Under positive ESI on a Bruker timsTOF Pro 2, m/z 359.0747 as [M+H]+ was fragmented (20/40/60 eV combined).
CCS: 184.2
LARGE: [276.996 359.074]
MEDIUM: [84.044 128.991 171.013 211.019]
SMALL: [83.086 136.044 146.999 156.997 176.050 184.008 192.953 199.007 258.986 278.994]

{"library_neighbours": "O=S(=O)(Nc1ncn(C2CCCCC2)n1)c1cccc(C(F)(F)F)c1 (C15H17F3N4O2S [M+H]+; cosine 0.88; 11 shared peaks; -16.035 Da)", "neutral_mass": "358.0667", "candidate_formulas": "C14H16ClFN4O2S (+2.2 ppm), C13H18Cl2F6 (-4.3 ppm), C10H14F4N6S2 (+4.7 ppm), C11H17ClF6N2S (-8.6 ppm); 141 CHNOPSFCl formulas within 10 ppm", "formula": "C14H16ClFN4O2S", "groups": "sulfonamide, benzene ring, aryl fluoride, aryl chloride", "smiles": "O=S(=O)(Nc1ncn(C2CCCCC2)n1)c1cc(F)cc(Cl)c1"}
